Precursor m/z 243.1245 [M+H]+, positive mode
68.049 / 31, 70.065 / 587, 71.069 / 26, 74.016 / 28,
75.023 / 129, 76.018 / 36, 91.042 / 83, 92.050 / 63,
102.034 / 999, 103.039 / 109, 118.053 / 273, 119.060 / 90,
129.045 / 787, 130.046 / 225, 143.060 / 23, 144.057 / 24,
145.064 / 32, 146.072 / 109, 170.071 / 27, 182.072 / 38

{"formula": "C13H14N4O", "groups": "lactam; benzene ring", "smiles": "c1ccc2ncc(NC3CCCNC3=O)nc2c1", "instrument": "Bruker timsTOF Pro 2", "collision_energy": "60 eV", "ccs": "151.9"}
